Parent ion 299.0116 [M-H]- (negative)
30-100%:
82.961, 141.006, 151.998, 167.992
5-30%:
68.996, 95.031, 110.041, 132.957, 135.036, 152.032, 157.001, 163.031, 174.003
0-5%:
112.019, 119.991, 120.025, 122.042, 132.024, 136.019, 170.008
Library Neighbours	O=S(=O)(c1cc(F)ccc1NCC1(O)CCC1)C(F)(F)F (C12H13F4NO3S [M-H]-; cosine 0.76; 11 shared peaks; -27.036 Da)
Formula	C9H8F4N2O3S
Fragments	174.003 C6H5FNO2S-; 167.992 C7H3FNOS-; 157.001 C6H4FNOS-; 132.957 CF3O2S-; 132.024 C8H3FN-; 110.041 C6H5FN-; 95.031 C6H4F-; 68.996 CF3-
Rdbe	5
Groups	amide; sulfone; aniline nitrogen; benzene ring; trifluoromethyl; aryl fluoride
Smiles	NC(=O)CNc1ccc(F)cc1S(=O)(=O)C(F)(F)F
Name	2-[(4-fluoro-2-trifluoromethanesulfonylphenyl)amino]acetamide
Instrument	Bruker timsTOF Pro 2
Collision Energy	40 eV
Ccs	148.3
